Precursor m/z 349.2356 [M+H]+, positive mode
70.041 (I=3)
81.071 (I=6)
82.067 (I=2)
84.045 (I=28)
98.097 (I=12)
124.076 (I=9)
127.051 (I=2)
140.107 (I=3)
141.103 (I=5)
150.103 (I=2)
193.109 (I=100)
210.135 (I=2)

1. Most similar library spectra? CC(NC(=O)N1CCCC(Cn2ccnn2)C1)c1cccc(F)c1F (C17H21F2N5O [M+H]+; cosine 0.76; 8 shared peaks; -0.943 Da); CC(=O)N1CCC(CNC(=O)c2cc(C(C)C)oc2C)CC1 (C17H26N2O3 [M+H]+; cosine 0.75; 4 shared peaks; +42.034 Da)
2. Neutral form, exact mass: 348.2274
3. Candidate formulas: C19H31F3O2 (+2.0 ppm), C17H28N6O2 (+2.7 ppm), C18H33FO5 (-8.3 ppm); 23 CHNOPSFCl formulas within 10 ppm
4. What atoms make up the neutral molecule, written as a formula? C17H28N6O2
5. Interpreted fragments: 193.109 C9H13N4O+, 141.103 C7H13N2O+, 140.107 C8H14NO+, 124.076 C7H10NO+, 98.097 C6H12N+, 84.045 C4H6NO+, 81.071 C6H9+, 70.041 C2H4N3+
6. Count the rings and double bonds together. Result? 7
7. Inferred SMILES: CC(C)(C)N1CC(NC(=O)N2CCC(Cn3cncn3)CC2)CC1=O
8. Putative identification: N-(1-tert-butyl-5-oxopyrrolidin-3-yl)-4-[(1H-1,2,4-triazol-1-yl)methyl]piperidine-1-carboxamide
9. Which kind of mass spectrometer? Bruker timsTOF Pro 2
10. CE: 40 eV
11. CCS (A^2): 177.3
